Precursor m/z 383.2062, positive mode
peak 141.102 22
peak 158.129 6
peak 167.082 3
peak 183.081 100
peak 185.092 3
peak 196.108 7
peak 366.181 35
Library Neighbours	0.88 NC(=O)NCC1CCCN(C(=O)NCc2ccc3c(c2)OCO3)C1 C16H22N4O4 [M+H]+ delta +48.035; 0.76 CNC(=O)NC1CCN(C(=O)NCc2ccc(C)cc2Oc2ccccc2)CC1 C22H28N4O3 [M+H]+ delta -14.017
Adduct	[M+H]+
Neutral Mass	382.2005
Candidate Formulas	C21H29ClF2N2 (+0.5 ppm), C11H24F2N10O3 (-3.1 ppm), C13H27F5N4O3 (-3.7 ppm), C21H26N4O3 (-4.1 ppm), C17H30N6S2 (+4.2 ppm); 33 CHNOPSFCl formulas within 5 ppm
Formula	C21H26N4O3
Smiles	NC(=O)NCC1CCCN(C(=O)NCc2ccccc2Oc2ccccc2)C1
Instrument	Orbitrap ID-X
Collision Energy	NCE 20%
